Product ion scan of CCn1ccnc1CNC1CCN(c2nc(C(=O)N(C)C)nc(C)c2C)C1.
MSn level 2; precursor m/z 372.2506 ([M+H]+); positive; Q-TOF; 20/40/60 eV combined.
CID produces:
mass	RelativeIntensity (%)	label
81.0456	7	C4H5N2+
109.0769	35	C6H9N2+
175.0990	18	C9H11N4+
247.1564	3	C13H19N4O+
276.1828	34	C14H22N5O+
372.2523	100	C19H30N7O+
